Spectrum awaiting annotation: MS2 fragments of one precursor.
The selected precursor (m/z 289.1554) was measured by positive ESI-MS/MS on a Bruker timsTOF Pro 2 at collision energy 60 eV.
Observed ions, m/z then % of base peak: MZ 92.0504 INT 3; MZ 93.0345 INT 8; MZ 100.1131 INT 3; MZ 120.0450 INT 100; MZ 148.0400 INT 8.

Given [M+H]+, one obtains M = 289.1554 - 1.0073 = 288.1481 Da.
Note: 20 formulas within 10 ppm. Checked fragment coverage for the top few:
C9H20N8OS +0.2 ppm, 100%
C16H20N2O3 +2.5 ppm, 100%
C14H17FN6 -6.1 ppm, 93%
Equal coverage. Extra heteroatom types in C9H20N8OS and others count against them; C16H20N2O3 stands (+2.5 ppm, RDBE 8).
Explained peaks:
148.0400 C8H6NO2+, loss of C8H15NO
120.0450 C7H6NO+, loss of C9H15NO2
93.0345 C6H5O+, loss of C10H16N2O2
Portions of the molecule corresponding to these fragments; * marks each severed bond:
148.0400 *C1Oc2ccccc2NC1=O
120.0450 *C(=O)Nc1ccccc1*
93.0345 *Oc1ccccc1*
Structure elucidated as O=C1Nc2ccccc2OC1CC(=O)N1CCCCCC1; its formula is C16H20N2O3.
